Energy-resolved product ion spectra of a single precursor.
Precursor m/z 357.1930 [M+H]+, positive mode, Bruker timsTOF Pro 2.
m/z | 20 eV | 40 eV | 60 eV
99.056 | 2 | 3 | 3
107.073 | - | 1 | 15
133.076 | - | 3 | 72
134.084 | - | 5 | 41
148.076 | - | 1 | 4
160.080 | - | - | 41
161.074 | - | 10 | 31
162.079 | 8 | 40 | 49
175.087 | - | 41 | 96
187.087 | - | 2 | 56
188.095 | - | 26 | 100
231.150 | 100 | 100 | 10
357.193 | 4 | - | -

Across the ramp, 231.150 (C14H19N2O+) is the base peak at the low end and 188.095 (C11H12N2O+) at the high end.
1. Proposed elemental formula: C19H24N4O3
2. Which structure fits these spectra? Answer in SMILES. CCCCC(Nc1ccc2c(c1)CCC(=O)N2)C(=O)Nc1cc(C)on1
